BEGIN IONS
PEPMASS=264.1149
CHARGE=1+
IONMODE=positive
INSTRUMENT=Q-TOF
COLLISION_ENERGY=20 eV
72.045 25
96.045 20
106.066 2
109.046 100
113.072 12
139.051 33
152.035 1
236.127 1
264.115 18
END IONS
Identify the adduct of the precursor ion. [M+H]+. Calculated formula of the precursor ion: C13H15FN3O2+. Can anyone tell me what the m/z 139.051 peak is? C6H7N2O2+. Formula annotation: C13H14FN3O2. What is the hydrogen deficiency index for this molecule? 8. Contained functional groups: urea; benzene ring; aryl fluoride. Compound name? 1-[(4-fluorophenyl)methyl]-3-[(3-methyl-1,2-oxazol-5-yl)methyl]urea. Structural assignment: Cc1cc(CNC(=O)NCc2ccc(F)cc2)on1.
